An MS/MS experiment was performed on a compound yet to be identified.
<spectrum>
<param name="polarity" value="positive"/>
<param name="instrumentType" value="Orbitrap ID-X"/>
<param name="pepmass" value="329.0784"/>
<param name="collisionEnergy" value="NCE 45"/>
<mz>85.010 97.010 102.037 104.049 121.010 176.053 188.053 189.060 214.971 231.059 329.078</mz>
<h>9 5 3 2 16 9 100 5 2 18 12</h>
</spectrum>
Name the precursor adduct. [M+H]+. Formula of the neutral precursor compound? C17H16N2OS2. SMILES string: Cc1nc(-c2ccccc2)sc1CNC(=O)Cc1cccs1.
